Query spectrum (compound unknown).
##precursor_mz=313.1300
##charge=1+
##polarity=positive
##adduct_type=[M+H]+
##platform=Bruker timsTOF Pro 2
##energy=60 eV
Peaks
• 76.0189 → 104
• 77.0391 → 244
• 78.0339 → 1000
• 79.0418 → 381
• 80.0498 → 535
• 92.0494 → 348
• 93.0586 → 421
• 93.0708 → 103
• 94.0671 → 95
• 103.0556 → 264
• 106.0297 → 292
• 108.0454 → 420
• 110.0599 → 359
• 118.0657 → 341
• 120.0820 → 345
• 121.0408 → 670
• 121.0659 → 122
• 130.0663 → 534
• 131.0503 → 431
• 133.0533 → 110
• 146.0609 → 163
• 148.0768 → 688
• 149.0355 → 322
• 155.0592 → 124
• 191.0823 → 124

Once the [M+H]+ adduct is accounted for, M = 313.1300 - 1.0073 = 312.1227 Da.
Filtering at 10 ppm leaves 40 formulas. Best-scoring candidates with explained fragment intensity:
C9H16N10OS -0.6 ppm, 100%
C16H16N4O3 +1.5 ppm, 100%
C13H17FN4O4 -2.1 ppm, 100%
Result: C16H16N4O3 (+1.5 ppm, RDBE 11). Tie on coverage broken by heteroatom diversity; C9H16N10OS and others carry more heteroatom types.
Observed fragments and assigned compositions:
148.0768 C9H10NO+, loss of C7H7N3O2
131.0503 C9H7O+, loss of C7H10N4O2
130.0663 C9H8N+, loss of C7H9N3O3
121.0408 C6H5N2O+, loss of C10H12N2O2
108.0454 C6H6NO+, loss of C10H11N3O2
93.0586 C6H7N+, loss of C10H10N3O3
80.0498 C5H6N+, loss of C11H11N3O3
79.0418 C5H5N+, loss of C11H12N3O3
78.0339 C5H4N+, loss of C11H13N3O3
Record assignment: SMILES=NC(=O)c1ccc(C(=O)NC2CCOC2c2cccnc2)cn1; formula=C16H16N4O3
